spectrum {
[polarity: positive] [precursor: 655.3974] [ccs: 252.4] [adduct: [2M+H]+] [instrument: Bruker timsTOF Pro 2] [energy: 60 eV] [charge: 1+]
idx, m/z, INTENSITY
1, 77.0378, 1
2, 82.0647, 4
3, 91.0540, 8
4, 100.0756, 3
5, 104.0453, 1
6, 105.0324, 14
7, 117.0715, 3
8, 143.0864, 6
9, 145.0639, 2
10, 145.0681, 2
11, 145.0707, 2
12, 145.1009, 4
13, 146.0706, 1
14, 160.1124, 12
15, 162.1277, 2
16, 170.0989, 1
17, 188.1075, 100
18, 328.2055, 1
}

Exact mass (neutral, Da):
327.1947
Formula:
C19H25N3O2
Identify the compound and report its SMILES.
Cc1noc(C(C)C)c1NC(=O)N1CCCCC1c1ccccc1
What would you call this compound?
N-[3-methyl-5-(propan-2-yl)-1,2-oxazol-4-yl]-2-phenylpiperidine-1-carboxamide
